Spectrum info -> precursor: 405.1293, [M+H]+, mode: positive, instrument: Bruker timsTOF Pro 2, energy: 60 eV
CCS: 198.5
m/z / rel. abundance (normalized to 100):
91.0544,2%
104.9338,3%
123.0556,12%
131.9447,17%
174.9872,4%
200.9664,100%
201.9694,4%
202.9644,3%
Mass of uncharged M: 404.1212. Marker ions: 91.0544 = benzyl/tropylium. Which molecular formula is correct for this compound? C19H25BrN4O. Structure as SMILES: Cc1nn(C)c(C(=O)NCc2ccc(CN3CCCCC3)cc2)c1Br. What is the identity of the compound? 4-bromo-1,3-dimethyl-N-({4-[(piperidin-1-yl)methyl]phenyl}methyl)-1H-pyrazole-5-carboxamide.
